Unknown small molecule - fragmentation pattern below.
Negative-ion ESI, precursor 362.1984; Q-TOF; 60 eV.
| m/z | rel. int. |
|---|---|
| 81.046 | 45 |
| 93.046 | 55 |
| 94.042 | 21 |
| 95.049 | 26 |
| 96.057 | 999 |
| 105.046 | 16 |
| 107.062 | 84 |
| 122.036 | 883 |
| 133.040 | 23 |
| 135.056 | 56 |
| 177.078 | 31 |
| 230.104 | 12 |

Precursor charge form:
[M-H]-
Neutral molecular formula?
C21H25N5O
SMILES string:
Cc1cnn(C2CCCc3ccccc32)c1NC(=O)CCc1cncn1C
What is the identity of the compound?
N-[4-methyl-1-(1,2,3,4-tetrahydronaphthalen-1-yl)-1H-pyrazol-5-yl]-3-(1-methyl-1H-imidazol-5-yl)propanamide
